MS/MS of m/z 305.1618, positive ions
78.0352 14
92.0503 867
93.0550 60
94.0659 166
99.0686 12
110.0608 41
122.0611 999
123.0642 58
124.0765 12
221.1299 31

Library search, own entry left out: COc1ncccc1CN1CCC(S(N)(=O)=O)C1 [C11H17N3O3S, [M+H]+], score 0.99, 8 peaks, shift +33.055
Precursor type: [M+H]+
Candidate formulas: C15H20N4O3 (+3.2 ppm), C13H22F2N4S (+3.9 ppm), C10H20F4N4O2 (+7.5 ppm); 22 CHNOPSFCl formulas within 10 ppm
Best-fit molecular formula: C15H20N4O3
Formula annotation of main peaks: 221.1299 C12H17N2O2+, 122.0611 C7H8NO+, 110.0608 C6H8NO+, 94.0659 C6H8N+, 92.0503 C6H6N+
Anyone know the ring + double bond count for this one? 8
Give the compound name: (2R,3S)-4-[(2-methoxypyridin-3-yl)methyl]-2-methyl-3-(3-methyl-1,2,4-oxadiazol-5-yl)morpholine
Structural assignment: COc1ncccc1CN1CCOC(C)C1c1nc(C)no1
Instrument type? Bruker timsTOF Pro 2
Collision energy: 40 eV
Collision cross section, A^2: 163.7
